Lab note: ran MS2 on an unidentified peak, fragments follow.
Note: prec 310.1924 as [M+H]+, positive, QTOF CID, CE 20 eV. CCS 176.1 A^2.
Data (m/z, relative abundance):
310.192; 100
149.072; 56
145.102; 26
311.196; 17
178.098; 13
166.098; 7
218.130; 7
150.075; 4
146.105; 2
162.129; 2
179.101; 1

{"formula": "C19H23N3O", "groups": "amide, benzene ring, pyrrolidine, pyrazole", "smiles": "Cc1ccccc1C1CCCN1C(=O)c1[nH]nc2c1CCCC2"}
